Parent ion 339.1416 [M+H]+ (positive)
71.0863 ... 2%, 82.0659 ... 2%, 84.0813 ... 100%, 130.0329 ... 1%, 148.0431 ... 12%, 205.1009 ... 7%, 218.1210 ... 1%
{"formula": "C13H26N2O4S2", "fragments": "205.1009 C8H17N2O2S+, 148.0431 C5H10NO2S+, 84.0813 C5H10N+", "smiles": "CC(C)(C)CS(=O)(=O)N1CCCC(N2CCCS2(=O)=O)C1", "instrument": "Bruker timsTOF Pro 2", "collision_energy": "40 eV", "ccs": "172.1"}
